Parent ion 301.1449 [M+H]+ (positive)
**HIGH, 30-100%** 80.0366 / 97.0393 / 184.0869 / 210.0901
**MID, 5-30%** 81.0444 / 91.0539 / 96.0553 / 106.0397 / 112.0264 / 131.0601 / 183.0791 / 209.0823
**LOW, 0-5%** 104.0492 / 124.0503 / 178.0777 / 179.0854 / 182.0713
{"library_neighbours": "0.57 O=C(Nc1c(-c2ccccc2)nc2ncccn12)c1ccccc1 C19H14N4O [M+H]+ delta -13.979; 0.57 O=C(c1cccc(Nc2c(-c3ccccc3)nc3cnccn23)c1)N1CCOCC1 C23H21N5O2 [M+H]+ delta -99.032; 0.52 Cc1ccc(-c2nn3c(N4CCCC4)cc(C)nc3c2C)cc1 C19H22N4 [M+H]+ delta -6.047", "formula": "C19H16N4", "fragments": "210.0901 C12H10N4+, 209.0823 C12H9N4+, 91.0539 C7H7+", "neutral_losses": "C7H8 (toluene) to 209.0823", "diagnostic_ions": "91.0539 = benzyl/tropylium", "smiles": "c1ccc(CNc2c(-c3ccccc3)nc3ncccn23)cc1", "instrument": "Orbitrap ID-X", "collision_energy": "NCE 60"}
